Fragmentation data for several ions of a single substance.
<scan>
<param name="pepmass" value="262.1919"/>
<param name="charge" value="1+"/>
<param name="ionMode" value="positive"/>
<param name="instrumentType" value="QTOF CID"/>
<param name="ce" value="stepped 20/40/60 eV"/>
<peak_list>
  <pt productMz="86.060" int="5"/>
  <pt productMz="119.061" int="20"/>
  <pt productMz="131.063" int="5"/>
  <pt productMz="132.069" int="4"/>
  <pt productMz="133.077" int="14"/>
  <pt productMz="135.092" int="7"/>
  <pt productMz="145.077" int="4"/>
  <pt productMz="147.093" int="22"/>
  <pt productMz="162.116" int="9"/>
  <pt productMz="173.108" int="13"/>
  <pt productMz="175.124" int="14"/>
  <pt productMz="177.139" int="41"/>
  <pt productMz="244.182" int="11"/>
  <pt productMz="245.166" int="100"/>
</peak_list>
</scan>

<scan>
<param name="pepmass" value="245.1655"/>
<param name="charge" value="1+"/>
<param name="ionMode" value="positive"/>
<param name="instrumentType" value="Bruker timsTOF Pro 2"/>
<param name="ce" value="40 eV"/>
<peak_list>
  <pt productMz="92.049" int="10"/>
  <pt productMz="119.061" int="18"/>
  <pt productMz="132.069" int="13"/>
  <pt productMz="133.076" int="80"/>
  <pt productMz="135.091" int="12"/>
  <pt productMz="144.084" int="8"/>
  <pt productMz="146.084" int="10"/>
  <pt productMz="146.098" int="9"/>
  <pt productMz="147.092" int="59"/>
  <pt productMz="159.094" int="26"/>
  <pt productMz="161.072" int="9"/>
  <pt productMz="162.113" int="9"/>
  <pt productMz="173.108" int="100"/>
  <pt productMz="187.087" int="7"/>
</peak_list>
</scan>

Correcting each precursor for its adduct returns 261.1846 from 262.1919 as [M+H]+, 261.1848 from 245.1655 as [M+H-NH3]+.
1. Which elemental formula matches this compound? C15H23N3O
2. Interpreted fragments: from the [M+H-NH3]+ precursor, 173.108 C11H13N2+; 159.094 C10H11N2+; 147.092 C9H11N2+; 133.076 C8H9N2+; 119.061 C7H7N2+
3. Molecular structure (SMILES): CC1CN(C)c2ccccc2N(C(=O)CCCN)C1
